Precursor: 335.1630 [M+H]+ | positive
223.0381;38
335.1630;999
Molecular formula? C17H23ClN4O. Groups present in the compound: amide; benzene ring; aryl chloride. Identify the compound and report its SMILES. CC(C)(C)CC(C)(C)NC(=O)c1cc(-n2cnnc2)ccc1Cl. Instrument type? Orbitrap ID-X. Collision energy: NCE 20%.
